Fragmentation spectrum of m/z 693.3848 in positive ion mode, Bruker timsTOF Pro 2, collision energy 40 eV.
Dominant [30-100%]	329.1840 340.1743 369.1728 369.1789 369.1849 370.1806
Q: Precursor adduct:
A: [2M+H]+
Q: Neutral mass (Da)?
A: 346.1893
Q: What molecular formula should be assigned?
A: C19H26N2O4
Q: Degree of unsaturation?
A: 8
Q: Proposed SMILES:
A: CC(C)(C)C(=O)N1CCN(C(=O)CCc2ccc(C(=O)O)cc2)CC1
Q: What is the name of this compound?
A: 4-{3-[4-(2,2-dimethylpropanoyl)piperazin-1-yl]-3-oxopropyl}benzoic acid
